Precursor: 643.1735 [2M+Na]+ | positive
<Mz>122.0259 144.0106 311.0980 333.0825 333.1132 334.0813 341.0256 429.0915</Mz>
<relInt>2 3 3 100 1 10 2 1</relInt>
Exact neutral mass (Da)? 310.0929. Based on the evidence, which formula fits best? C15H13F3N2O2. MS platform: Bruker timsTOF Pro 2. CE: 20/40/60 eV combined.
